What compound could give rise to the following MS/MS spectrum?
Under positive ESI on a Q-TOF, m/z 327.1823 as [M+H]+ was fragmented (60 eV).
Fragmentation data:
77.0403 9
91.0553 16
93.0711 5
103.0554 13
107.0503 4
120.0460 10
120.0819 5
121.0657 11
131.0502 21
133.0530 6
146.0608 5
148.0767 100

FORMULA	C18H22N4O2
GROUPS	amide; secondary amine; benzene ring; pyrazole
NAME	N-(1-cyclopentyl-1H-pyrazol-4-yl)-2,3,4,5-tetrahydro-1,4-benzoxazepine-5-carboxamide
SMILES	C1COc2ccccc2C(C(=O)Nc2cnn(C3CCCC3)c2)N1
